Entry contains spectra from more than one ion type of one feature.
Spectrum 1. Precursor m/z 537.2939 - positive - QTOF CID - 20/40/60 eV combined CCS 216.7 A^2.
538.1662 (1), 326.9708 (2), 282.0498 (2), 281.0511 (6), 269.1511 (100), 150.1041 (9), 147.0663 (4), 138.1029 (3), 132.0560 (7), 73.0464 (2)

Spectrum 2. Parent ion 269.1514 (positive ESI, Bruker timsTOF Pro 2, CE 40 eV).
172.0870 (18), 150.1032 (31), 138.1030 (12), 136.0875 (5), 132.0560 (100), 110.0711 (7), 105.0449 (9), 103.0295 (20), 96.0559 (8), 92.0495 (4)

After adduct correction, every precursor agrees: 268.1433 from 537.2939 as [2M+H]+; 268.1441 from 269.1514 as [M+H]+.
Top-ranked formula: C14H16N6. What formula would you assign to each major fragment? from the [2M+H]+ precursor, 269.1511 C14H17N6+, 150.1041 C8H12N3+, 147.0663 C7H7N4+, 138.1029 C7H12N3+, 132.0560 C7H6N3+. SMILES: Cc1nnc2n1CC(CNc1ccc(C#N)cn1)CC2.
